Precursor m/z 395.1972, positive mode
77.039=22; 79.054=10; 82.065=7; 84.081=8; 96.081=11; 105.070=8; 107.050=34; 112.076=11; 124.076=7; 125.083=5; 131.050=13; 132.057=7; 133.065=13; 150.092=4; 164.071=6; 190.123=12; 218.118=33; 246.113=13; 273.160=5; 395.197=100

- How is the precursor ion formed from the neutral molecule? [M+H]+
- Formula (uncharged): C23H26N2O4
- Structurally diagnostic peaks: 84.081 = tetrahydropyridinium (piperidine type), 77.039 = phenyl
- Functional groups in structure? amide, benzene ring, piperidine
- 2D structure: O=C(NC1COc2ccccc2C1)C1CCN(C(=O)COc2ccccc2)CC1
- Which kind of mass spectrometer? Bruker timsTOF Pro 2
- CE: 20/40/60 eV combined
- Collision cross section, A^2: 199.0
